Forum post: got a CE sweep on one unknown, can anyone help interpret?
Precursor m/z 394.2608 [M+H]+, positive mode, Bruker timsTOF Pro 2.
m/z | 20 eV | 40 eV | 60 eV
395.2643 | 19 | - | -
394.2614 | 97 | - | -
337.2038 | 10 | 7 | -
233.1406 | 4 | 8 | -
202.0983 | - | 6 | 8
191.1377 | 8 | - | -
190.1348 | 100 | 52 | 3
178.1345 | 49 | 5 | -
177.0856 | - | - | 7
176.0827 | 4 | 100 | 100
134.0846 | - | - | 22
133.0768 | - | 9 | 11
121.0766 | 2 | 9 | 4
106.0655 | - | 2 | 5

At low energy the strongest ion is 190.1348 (C11H16N3+), but at high energy 176.0827 (C9H10N3O+) outgrows it.
Question: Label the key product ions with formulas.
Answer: 190.1348 C11H16N3+; 178.1345 C10H16N3+; 176.0827 C9H10N3O+; 134.0846 C8H10N2+; 133.0768 C8H9N2+
Question: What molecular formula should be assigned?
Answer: C23H31N5O
Question: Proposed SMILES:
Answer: CN1CCN(c2ccc(CNC(=O)N3CCC(Cc4ccccc4)C3)cn2)CC1
